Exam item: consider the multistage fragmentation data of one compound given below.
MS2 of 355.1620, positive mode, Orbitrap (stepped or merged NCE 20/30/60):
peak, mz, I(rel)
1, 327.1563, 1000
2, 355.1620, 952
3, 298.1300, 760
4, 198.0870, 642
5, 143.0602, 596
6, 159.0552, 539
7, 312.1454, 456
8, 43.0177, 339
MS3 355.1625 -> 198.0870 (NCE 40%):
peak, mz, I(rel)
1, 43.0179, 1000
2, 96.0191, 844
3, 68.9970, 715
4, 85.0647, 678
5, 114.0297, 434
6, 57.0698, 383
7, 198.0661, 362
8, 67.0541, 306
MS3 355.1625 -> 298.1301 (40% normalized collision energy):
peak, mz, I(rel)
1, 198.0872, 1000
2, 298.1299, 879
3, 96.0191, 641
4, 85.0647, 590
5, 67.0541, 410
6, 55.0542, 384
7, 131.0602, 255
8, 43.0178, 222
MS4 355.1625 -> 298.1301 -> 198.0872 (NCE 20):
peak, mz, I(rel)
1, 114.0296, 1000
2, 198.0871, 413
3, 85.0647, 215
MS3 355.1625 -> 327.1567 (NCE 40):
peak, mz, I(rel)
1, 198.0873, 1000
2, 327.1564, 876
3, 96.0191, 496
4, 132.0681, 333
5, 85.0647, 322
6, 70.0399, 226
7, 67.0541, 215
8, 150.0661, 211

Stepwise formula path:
C16H19N8O2+ -(N2)-> C16H19N6O2+
Question: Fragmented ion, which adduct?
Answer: [M+H]+
Question: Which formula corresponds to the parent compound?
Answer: C16H18N8O2
Question: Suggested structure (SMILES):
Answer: Cn1nnnc1-c1cccc(NC(=O)c2cn(CC3(C)COC3)nn2)c1
